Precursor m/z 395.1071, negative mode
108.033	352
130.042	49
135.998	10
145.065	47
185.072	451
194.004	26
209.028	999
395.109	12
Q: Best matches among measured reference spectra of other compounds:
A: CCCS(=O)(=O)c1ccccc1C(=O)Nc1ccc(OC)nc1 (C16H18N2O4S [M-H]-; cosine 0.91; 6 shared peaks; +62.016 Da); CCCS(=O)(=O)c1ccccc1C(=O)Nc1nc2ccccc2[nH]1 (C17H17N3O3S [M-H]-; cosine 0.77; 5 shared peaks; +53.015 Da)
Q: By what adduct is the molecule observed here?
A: [M-H]-
Q: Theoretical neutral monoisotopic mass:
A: 396.1144
Q: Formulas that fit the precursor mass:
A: C21H20N2O4S (0.0 ppm), C22H13FN6O (+2.2 ppm), C13H24F4N2O3S2 (-5.2 ppm), C17H22ClN4O3P (+6.5 ppm), C16H26ClO7P (+9.9 ppm); 181 CHNOPSFCl formulas within 10 ppm
Q: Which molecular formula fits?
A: C21H20N2O4S
Q: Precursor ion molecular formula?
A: C21H19N2O4S-
Q: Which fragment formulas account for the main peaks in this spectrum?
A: 209.028 C10H9O3S-; 185.072 C11H9N2O-; 108.033 C5H4N2O-
Q: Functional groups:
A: amide, sulfone, benzene ring, pyridine
Q: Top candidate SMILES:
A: c1ccccc1Oc1ccc(NC(=O)c2ccccc2S(=O)(=O)CCC)nc1
Q: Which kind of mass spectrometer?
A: Bruker timsTOF Pro 2
Q: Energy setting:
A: stepped 20/40/60 eV
Q: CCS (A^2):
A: 198.3
